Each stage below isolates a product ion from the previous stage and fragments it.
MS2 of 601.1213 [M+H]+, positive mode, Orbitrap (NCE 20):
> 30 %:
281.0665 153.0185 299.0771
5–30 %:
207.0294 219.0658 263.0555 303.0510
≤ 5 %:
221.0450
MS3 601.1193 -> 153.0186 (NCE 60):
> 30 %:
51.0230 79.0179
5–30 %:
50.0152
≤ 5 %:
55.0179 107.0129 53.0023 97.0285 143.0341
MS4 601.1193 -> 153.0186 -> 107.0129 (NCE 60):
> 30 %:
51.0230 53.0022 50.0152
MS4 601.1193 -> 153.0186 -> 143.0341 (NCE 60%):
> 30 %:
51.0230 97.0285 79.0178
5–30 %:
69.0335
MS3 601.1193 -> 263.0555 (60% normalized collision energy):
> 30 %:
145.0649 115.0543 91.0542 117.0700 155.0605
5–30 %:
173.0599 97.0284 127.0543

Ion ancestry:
C28H25O15+ -(C21H20O11)-> C7H5O4+ -(CH2O2)-> C6H3O2+
C28H25O15+ -(C15H14O9)-> C13H11O6+
Question: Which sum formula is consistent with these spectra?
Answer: C28H24O15
Question: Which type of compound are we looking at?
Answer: Flavonoid glycosides
Question: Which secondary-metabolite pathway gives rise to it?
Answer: Shikimates and Phenylpropanoids / Flavonoids
Question: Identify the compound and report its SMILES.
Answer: CC1OC(Oc2c(-c3ccc(O)c(O)c3)oc3cc(O)cc(O)c3c2=O)C(OC(=O)c2cc(O)c(O)c(O)c2)C(O)C1O
Question: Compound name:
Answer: 2''-O-Galloylquercitrin
Question: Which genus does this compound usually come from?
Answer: Persicaria
